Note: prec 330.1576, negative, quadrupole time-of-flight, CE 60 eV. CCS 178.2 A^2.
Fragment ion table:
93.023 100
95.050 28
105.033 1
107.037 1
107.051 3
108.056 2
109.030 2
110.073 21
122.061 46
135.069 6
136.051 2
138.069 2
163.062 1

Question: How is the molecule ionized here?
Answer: [M-H]-
Question: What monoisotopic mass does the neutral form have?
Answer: 331.1644
Question: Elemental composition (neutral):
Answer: C16H21N5O3
Question: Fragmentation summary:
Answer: 135.069 C6H7N4-; 122.061 C7H8NO-; 110.073 C5H8N3-
Question: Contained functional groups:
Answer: amide, pyridine, morpholine
Question: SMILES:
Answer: CCOc1cc(C(=O)N2CCOC(c3nc(CC)n[nH]3)C2)ccn1
Question: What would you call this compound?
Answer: 4-(2-ethoxypyridine-4-carbonyl)-2-(3-ethyl-1H-1,2,4-triazol-5-yl)morpholine
